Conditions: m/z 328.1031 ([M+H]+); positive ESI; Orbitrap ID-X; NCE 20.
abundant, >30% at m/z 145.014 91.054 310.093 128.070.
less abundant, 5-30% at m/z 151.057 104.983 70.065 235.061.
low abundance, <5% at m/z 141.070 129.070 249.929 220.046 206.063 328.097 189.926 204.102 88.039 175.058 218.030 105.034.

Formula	C15H21NO3S2
Groups	amide, alcohol, thioether, benzene ring
Smiles	O=C(COCc1ccccc1)NCC1(O)CSCCSC1
